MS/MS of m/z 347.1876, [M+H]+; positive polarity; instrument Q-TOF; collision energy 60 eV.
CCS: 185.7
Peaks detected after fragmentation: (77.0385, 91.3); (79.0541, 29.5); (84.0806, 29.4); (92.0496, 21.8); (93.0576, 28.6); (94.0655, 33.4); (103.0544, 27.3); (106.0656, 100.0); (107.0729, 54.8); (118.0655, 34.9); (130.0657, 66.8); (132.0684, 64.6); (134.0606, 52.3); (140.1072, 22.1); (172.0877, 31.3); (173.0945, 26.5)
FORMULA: C21H22N4O
NAME: N-(3-cyclopropyl-4-methyl-1-phenyl-1H-pyrazol-5-yl)-2-(6-methylpyridin-3-yl)acetamide
SMILES: Cc1ccc(CC(=O)Nc2c(C)c(C3CC3)nn2-c2ccccc2)cn1
